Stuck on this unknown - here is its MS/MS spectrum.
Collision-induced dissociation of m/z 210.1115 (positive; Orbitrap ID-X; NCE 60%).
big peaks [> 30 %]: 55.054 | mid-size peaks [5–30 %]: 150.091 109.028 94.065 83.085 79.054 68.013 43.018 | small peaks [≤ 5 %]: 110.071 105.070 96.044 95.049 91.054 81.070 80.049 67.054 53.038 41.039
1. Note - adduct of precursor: [M+H]+
2. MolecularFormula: C11H15NO3
3. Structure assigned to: 3-cyclohexyl-5-methyl-1,2-oxazole-4-carboxylic acid
4. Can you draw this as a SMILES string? C1CCCCC1c1noc(C)c1C(=O)O
